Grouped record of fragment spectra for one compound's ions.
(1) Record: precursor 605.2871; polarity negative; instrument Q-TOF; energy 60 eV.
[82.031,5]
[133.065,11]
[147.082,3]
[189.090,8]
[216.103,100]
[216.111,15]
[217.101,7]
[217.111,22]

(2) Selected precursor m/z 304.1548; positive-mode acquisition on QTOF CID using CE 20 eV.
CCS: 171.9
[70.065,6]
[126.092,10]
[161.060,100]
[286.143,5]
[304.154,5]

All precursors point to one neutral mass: 303.1472 from 605.2871 as [2M-H]-, 303.1475 from 304.1548 as [M+H]+.
FORMULA: C17H21NO4
FRAGMENTS: from the [M+H]+ precursor, 286.143 C17H20NO3+, 161.060 C10H9O2+, 126.092 C7H12NO+, 70.065 C4H8N+
SMILES: C1CC1N(CC(C)C(=O)O)C(=O)c1ccc2c(c1)CCOC2
